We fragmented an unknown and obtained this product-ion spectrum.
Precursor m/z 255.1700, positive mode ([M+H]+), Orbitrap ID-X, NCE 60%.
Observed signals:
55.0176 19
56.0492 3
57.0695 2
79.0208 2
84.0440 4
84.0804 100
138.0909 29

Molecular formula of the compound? C13H22N2O3
Proposed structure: C=CC(=O)N1CCCC(NC(=O)OC(C)(C)C)C1
